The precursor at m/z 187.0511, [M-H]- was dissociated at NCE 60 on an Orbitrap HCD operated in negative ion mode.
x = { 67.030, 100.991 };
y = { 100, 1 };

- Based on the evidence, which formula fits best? C10H8N2O2
- Proposed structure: n1cccn1-c1cccc(C(=O)O)c1
- Title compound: 3-(1H-pyrazol-1-yl)benzoic acid
